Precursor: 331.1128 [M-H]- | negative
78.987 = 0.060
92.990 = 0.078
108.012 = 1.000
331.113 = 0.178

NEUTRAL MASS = 332.1195
FORMULA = C17H20N2O3S
GROUPS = amide; sulfonamide; benzene ring
NAME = N-({3'-methyl-[1,1'-biphenyl]-4-yl}methyl)-2-(methylsulfamoyl)acetamide
SMILES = CNS(=O)(=O)CC(=O)NCc1ccc(-c2cccc(C)c2)cc1
INSTRUMENT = Bruker timsTOF Pro 2
COLLISION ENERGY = 20 eV
CCS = 189.6
